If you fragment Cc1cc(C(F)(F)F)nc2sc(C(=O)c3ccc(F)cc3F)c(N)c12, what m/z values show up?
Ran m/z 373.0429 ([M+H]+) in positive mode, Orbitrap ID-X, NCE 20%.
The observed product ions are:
intense, > 30 %: 373.0431
moderate, 5–30 %: 259.0142 141.0143
faint, ≤ 5 %: 353.0376
